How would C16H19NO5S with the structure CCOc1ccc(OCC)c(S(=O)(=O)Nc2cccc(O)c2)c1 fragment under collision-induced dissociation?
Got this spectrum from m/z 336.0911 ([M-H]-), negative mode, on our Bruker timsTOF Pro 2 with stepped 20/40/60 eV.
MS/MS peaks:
95.015  7, 107.038  3 = C6H5NO-, 108.047  8 = C6H6NO-, 118.030  3, 123.009  14,
168.046  5, 186.057  5, 187.040  7, 196.041  20, 213.044  5,
214.052  31, 243.091  3, 278.014  4 = C12H8NO5S-, 279.021  7 = C12H9NO5S-, 308.061  8 = C14H14NO5S-,
336.092  100 = C16H18NO5S-
